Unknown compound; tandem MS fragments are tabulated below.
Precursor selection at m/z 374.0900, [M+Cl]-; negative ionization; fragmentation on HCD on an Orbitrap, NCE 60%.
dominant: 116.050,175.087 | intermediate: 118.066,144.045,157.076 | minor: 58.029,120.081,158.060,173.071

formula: C18H17N3O4
smiles: CNC(=O)C1Cc2ccccc2N1C(=O)Nc1ccc2c(c1)OCO2
